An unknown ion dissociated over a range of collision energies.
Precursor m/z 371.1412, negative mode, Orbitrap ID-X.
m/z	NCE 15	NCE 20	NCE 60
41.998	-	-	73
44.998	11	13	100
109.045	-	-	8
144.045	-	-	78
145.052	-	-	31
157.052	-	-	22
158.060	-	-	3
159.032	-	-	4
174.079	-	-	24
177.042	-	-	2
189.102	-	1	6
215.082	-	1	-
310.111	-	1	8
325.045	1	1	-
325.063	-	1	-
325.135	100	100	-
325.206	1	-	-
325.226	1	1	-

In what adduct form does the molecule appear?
[M+HCOO]-
Predicted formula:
C19H19FN2O2
Can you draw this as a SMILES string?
c1(CCNC(=O)Cc2ccc(F)cc2)c[nH]c2ccc(OC)cc12
